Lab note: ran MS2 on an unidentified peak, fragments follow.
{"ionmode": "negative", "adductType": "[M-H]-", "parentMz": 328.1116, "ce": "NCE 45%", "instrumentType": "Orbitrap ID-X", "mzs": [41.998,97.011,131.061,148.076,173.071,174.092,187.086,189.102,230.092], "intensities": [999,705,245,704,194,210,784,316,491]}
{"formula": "C17H19N3O2S", "name": "N-{4-[(1E)-1-{2-[(5-methylthiophen-2-yl)carbonyl]hydrazinylidene}ethyl]phenyl}propanamide", "smiles": "CCC(=O)Nc1ccc(C(C)=NNC(=O)c2ccc(C)s2)cc1"}
